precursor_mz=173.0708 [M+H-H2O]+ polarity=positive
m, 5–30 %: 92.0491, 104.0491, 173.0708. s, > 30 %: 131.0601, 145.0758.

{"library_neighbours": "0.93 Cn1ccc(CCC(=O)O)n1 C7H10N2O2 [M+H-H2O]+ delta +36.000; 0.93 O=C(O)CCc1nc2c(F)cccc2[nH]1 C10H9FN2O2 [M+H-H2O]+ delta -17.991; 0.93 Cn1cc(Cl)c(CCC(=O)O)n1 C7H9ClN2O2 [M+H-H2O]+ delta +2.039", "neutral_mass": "190.0742", "formula": "C10H10N2O2", "precursor_ion": "C10H9N2O+", "fragments": "145.0758 C9H9N2+, 131.0601 C8H7N2+", "class": "Organoheterocyclic compounds / Benzimidazoles", "smiles": "O=C(O)CCc1nc2ccccc2[nH]1", "name": "Procodazole", "instrument": "Orbitrap ID-X", "collision_energy": "NCE 45%"}
